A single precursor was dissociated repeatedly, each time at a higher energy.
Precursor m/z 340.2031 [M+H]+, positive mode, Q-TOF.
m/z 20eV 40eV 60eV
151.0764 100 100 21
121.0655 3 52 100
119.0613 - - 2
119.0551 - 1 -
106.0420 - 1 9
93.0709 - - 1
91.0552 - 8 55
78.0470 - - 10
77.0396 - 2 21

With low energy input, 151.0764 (C9H11O2+) is the prominent product ion; with high energy input, 121.0655 (C8H9O+) is.
1. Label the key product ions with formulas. 151.0764 C9H11O2+; 121.0655 C8H9O+; 91.0552 C7H7+; 77.0396 C6H5+
2. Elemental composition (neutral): C20H25N3O2
3. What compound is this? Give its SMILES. COc1ccc(CNC(c2nc3ccccc3[nH]2)C(C)C)c(OC)c1
